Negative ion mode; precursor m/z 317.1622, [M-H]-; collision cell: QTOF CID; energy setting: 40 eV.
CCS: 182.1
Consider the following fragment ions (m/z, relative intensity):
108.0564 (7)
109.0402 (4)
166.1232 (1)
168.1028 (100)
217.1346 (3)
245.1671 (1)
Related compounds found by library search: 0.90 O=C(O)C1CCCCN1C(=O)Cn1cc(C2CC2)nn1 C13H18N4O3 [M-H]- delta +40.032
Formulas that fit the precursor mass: C16H22N4O3 (+0.9 ppm), C11H25F3N4OS (-2.0 ppm), C11H23ClN8O (+3.6 ppm), C16H25ClF2N2 (+6.4 ppm), C16H22F4N2 (-7.7 ppm); 24 CHNOPSFCl formulas within 10 ppm
Molecular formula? C16H22N4O3
Molecular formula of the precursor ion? C16H21N4O3-
Rings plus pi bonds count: 8
Connectivity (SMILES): O=C(O)C1CC2CCCCC2N1C(=O)Cn1cc(C2CC2)nn1
What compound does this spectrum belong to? 1-[2-(4-cyclopropyl-1H-1,2,3-triazol-1-yl)acetyl]-octahydro-1H-indole-2-carboxylic acid
